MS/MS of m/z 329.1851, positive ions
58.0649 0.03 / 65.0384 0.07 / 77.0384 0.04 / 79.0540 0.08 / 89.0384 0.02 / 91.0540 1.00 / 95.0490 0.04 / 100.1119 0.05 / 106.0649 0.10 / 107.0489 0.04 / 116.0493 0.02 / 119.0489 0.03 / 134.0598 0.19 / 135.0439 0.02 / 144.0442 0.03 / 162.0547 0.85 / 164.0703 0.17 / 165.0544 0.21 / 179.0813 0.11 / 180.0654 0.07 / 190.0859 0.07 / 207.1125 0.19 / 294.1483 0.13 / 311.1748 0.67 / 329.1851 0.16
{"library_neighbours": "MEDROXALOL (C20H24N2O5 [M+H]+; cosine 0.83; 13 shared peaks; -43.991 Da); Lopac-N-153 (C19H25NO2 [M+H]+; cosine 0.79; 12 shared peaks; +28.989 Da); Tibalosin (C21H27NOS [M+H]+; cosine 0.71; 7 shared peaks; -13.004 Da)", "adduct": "[M+H]+", "candidate_formulas": "C14H25ClN6O (0.0 ppm), C16H28ClF3O (-0.8 ppm), C19H24N2O3 (-2.6 ppm), C11H26ClFN6O2 (-3.5 ppm); 18 CHNOPSFCl formulas within 5 ppm", "formula": "C19H24N2O3", "fragments": "311.1748 C19H23N2O2+, 294.1483 C19H20NO2+, 207.1125 C11H15N2O2+, 165.0544 C9H9O3+, 164.0703 C9H10NO2+, 162.0547 C9H8NO2+, 134.0598 C8H8NO+, 91.0540 C7H7+", "rdbe": "9", "class": "Benzoic acids and derivatives", "smiles": "CC(CCc1ccccc1)NCC(O)c1ccc(O)c(C(N)=O)c1", "name": "labetalol", "instrument": "Orbitrap ID-X, MSn scans merged into one pseudo-MS2", "collision_energy": "merged NCE 15/20/30/40/60"}
